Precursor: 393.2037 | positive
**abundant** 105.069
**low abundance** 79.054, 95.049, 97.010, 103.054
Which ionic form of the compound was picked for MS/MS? [M+H]+
Formula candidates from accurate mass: C21H24N6O2 (+0.9 ppm), C15H30Cl2N8 (-1.6 ppm), C16H25ClN10 (+3.1 ppm), C19H29N4O3P (-3.3 ppm); 44 CHNOPSFCl formulas within 5 ppm
Composition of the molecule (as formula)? C21H24N6O2
Note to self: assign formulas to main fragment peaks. 105.069 C8H9+, 103.054 C8H7+, 79.054 C6H7+
Degrees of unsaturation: 13
Connectivity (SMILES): CCc1cc(CC)n(-c2nc3c(c(=O)[nH]c(=O)n3C)n2Cc2ccccc2C)n1
Instrument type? Orbitrap ID-X
CE: NCE 60
